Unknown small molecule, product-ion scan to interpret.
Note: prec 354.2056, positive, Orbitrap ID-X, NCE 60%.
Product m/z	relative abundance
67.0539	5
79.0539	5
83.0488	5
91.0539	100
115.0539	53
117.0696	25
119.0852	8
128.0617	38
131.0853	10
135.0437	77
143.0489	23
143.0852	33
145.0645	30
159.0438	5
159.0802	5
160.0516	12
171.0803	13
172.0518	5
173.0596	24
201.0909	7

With [M+H]+ as the ion type, we get M = 354.2056 - 1.0073 = 353.1983.
Formula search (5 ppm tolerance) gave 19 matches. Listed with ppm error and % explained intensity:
C16H28N5O2P +0.7 ppm, 100%
C22H27NO3 -2.2 ppm, 100%
C15H24FN7O2 +2.2 ppm, 100%
C15H27N7OS -4.1 ppm, 75%
Result: C22H27NO3 (-2.2 ppm, RDBE 10). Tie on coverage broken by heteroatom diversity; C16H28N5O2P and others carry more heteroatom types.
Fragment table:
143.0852 C11H11+, loss of C11H17NO3
135.0437 C8H7O2+, loss of C14H21NO
128.0617 C10H8+, loss of C12H20NO3
115.0539 C9H7+, loss of C13H21NO3
91.0539 C7H7+, loss of C15H21NO3; benzyl/tropylium
Final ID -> CC(CNCC1(c2ccc3c(c2)OCO3)CCOCC1)c1ccccc1 | C22H27NO3
Without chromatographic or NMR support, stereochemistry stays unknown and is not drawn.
